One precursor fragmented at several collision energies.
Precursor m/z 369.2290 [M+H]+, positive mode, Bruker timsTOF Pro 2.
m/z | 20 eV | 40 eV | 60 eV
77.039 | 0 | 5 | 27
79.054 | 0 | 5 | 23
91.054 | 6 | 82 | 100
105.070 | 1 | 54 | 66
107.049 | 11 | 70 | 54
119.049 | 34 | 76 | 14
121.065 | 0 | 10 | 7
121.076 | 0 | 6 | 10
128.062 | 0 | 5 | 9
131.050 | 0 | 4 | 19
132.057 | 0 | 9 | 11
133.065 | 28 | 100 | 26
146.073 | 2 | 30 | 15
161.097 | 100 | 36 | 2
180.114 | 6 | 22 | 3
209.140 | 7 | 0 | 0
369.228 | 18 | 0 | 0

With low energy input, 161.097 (C11H13O+) is the prominent product ion; with high energy input, 91.054 (C7H7+) is.
Question: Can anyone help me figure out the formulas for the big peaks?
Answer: 180.114 C9H14N3O+; 161.097 C11H13O+; 146.073 C8H8N3+; 133.065 C9H9O+; 132.057 C7H6N3+; 131.050 C9H7O+; 119.049 C8H7O+; 107.049 C7H7O+
Question: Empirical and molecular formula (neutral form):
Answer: C21H28N4O2
Question: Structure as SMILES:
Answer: C1CC1COc1ccccc1CNCC1CC(=O)N(C)C1c1cnn(C)c1
